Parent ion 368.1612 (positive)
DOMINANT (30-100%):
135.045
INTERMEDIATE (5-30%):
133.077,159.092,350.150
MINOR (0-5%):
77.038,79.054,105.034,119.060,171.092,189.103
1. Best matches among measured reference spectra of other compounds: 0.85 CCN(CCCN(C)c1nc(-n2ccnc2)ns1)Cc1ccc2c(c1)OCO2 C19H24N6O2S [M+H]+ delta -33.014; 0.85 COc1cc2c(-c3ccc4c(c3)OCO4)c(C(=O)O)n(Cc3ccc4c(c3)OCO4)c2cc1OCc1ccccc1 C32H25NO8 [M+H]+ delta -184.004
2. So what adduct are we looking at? [M+H]+
3. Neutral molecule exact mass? 367.1532
4. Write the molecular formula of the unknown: C20H21N3O4
5. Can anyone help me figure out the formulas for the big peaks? 350.150 C20H20N3O3+; 189.103 C11H13N2O+; 159.092 C10H11N2+; 135.045 C8H7O2+; 133.077 C8H9N2+
6. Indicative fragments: 135.045 = methylenedioxybenzyl or methoxybenzoyl, 77.038 = phenyl
7. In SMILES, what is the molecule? CC1CN(CC(=O)NCc2ccc3c(c2)OCO3)c2ccccc2NC1=O
8. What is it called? N-[(1,3-dioxaindan-5-yl)methyl]-2-(3-methyl-4-oxo-2,3,4,5-tetrahydro-1H-1,5-benzodiazepin-1-yl)acetamide
9. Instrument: Bruker timsTOF Pro 2
10. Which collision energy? 40 eV
11. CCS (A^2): 193.6
